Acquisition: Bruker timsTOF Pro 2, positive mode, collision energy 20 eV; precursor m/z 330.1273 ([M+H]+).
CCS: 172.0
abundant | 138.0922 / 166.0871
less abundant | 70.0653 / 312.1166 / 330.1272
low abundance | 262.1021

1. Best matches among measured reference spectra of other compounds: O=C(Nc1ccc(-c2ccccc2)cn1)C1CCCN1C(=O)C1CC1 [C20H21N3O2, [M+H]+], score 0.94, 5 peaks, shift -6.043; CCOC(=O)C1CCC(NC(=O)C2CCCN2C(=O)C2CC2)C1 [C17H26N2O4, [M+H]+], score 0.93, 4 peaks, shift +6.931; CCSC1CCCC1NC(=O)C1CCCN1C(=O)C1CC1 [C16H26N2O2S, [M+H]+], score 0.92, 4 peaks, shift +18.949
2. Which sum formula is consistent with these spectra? C17H19N3O2S
3. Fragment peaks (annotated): 312.1166 C17H18N3OS+; 166.0871 C9H12NO2+; 138.0922 C8H12NO+; 70.0653 C4H8N+
4. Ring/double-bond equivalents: 10
5. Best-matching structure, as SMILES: C1CC1C(=O)N1CCCC1C(=O)NCc1nc2ccccc2s1
6. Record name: N-[(1,3-benzothiazol-2-yl)methyl]-1-cyclopropanecarbonylpyrrolidine-2-carboxamide
